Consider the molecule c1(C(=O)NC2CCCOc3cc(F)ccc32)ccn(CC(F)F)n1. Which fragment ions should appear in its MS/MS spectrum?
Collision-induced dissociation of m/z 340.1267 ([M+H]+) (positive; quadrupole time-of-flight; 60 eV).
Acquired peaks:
[
83.029 | 40
91.054 | 43
95.027 | 45
97.045 | 72
109.045 | 888
115.055 | 89
117.070 | 65
125.040 | 695
127.054 | 42
137.077 | 125
139.031 | 93
150.048 | 136
159.037 | 1000
165.072 | 140
]
